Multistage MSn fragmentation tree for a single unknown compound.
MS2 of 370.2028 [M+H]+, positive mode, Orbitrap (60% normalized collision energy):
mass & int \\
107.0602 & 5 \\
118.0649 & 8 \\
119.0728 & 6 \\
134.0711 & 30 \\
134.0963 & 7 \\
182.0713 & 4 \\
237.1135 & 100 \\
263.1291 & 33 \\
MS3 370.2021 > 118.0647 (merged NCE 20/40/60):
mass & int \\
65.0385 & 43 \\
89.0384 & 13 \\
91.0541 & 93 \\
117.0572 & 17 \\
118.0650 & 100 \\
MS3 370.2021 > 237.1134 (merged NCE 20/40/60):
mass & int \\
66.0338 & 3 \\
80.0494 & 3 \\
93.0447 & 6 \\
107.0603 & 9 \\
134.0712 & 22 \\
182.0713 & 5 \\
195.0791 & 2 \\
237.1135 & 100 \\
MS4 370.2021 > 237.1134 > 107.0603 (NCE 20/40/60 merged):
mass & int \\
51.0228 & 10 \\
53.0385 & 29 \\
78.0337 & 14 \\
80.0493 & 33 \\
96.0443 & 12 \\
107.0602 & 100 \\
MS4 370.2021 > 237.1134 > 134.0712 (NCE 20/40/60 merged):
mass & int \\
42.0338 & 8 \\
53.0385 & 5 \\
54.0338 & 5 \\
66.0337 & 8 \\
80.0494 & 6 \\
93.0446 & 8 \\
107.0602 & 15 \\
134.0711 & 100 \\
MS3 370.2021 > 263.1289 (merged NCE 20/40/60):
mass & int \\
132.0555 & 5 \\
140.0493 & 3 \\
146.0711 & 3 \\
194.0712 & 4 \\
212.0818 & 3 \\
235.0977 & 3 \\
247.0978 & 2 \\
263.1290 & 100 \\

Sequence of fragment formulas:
C23H24N5+ -(C15H16N4)-> C8H8N+
C23H24N5+ -(C9H11N)-> C14H13N4+
C23H24N5+ -(C7H9N)-> C16H15N4+
{"formula": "C23H23N5", "smiles": "Cc1ccccc1N1CCN(c2nccn3nc(-c4ccccc4)cc23)CC1", "name": "1-(2-METHYLPHENYL)-4-{2-PHENYLPYRAZOLO[1,5-A]PYRAZIN-4-YL}PIPERAZINE"}
